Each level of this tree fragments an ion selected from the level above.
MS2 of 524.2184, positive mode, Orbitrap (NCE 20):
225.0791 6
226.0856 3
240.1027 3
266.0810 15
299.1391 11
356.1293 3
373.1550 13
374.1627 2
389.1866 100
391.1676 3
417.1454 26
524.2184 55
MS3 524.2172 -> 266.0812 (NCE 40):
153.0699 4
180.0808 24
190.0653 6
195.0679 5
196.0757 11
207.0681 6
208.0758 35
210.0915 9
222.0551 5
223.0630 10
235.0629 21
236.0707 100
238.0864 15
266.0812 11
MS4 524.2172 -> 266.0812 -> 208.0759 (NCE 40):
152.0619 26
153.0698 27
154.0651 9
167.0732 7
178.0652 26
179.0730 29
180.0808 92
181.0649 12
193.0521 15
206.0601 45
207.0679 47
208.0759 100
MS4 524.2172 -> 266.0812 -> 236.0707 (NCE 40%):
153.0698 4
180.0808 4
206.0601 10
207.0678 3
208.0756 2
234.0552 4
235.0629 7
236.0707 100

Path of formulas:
C31H30N3O5+ -(C15H18N2O2)-> C16H12NO3+ -(C2H2O2)-> C14H10NO+
C31H30N3O5+ -(C15H18N2O2)-> C16H12NO3+ -(CH2O)-> C15H10NO2+
Name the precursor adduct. [M+H]+. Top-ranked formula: C31H29N3O5. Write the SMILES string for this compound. COc1ccc(C2Nc3cccc(O)c3C(=O)N2Cc2ccccc2)cc1COc1ccc(NC(C)=O)cc1.
